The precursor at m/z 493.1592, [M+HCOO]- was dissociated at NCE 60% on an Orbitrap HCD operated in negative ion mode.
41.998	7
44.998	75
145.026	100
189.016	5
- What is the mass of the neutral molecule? 448.1610
- Formula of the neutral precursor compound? C23H23F3N2O4
- Fragment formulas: 44.998 CHO2-, 41.998 CNO-
- Anyone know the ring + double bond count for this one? 12
- 2D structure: CC1(C(=O)NCc2ccc3c(c2)OCO3)CCN(C(=O)c2ccccc2C(F)(F)F)CC1
- Substance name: N-[(2H-1,3-BENZODIOXOL-5-YL)METHYL]-4-METHYL-1-[2-(TRIFLUOROMETHYL)BENZOYL]PIPERIDINE-4-CARBOXAMIDE
